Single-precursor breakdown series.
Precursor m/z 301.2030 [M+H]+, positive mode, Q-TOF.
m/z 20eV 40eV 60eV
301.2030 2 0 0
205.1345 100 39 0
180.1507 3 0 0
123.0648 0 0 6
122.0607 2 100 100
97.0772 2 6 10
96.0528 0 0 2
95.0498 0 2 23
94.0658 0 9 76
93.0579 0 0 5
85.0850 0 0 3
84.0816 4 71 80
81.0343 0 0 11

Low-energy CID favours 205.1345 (C12H17N2O+), whereas high-energy CID favours 122.0607 (C7H8NO+).
FORMULA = C17H24N4O
SMILES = CCn1ccnc1C1CCCCN1Cc1nc(C)ccc1O
